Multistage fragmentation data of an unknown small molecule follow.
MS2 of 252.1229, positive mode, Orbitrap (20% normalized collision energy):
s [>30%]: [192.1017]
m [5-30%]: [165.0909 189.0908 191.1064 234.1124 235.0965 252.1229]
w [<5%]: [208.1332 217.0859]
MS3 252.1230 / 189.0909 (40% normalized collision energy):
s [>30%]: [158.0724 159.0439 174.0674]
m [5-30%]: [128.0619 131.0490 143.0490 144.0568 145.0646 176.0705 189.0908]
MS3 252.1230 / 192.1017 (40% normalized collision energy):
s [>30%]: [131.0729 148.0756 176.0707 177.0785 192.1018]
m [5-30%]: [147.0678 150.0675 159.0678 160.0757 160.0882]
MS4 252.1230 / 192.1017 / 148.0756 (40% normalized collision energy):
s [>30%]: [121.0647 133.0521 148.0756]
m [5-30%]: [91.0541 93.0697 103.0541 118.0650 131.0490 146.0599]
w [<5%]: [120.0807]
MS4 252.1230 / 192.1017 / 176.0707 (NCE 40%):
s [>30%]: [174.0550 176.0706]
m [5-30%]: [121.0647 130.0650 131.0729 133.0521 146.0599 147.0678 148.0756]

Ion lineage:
C13H18NO4+, minus CH5NO2 gives C12H13O2+
C13H18NO4+, minus C2H4O2 gives C11H14NO2+, minus C2H4O gives C9H10NO+
C13H18NO4+, minus C2H4O2 gives C11H14NO2+, minus CH4 gives C10H10NO2+
The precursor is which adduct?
[M+H]+
Empirical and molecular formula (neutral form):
C13H17NO4
Propose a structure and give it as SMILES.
COc1cc2c(cc1OC)C(CC(=O)O)NCC2
